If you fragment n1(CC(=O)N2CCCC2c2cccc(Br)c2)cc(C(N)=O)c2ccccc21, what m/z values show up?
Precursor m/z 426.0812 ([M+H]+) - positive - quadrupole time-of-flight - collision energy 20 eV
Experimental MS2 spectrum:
strong (>30%): 383.076 [C20H20BrN2O+] 426.082 [C21H21BrN3O2+]
medium (5-30%): 130.066 [C9H8N+] 409.055 [C21H18BrN2O2+]
weak (<5%): 132.082 [C9H10N+]
CCS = 189.8
